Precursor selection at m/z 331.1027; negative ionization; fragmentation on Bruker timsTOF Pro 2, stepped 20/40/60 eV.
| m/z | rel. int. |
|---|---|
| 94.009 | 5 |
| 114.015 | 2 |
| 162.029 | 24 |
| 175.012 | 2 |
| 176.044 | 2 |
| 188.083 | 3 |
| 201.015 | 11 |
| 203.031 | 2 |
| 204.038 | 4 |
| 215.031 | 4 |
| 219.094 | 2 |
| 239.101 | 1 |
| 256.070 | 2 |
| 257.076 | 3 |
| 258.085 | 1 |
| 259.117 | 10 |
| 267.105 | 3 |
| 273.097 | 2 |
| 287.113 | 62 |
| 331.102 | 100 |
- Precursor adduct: [M-H]-
- Identify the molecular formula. C13H15F3N4O3
- Determine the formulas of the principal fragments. 287.113 C12H14F3N4O-; 259.117 C11H14F3N4-; 188.083 C10H10N3O-; 162.029 C5H3F3N3-
- Structure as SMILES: O=C(O)CN1CCCCC(Nc2ccc(C(F)(F)F)nn2)C1=O
